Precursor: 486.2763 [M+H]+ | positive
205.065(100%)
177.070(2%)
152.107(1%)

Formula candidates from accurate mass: C21H44ClN3O5S (0.0 ppm), C25H38F3N3OS (+0.5 ppm), C14H35F4N9O5 (-1.5 ppm), C20H33F6N7 (-2.3 ppm), C30H35N3O3 (+2.4 ppm); 64 CHNOPSFCl formulas within 5 ppm
Formula: C30H35N3O3
Formula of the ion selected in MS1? C30H36N3O3+
Annotate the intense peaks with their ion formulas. 205.065 C15H9O+
Compound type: Benzenoids > Anthracenes > Anthracenecarboxylic acids and derivatives
Annotation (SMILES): O=C(c1c2ccccc2cc2ccccc12)N1CCC(N2CCCC(C(=O)N3CCOCC3)C2)CC1
Instrument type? Orbitrap ID-X
Collision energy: NCE 45%
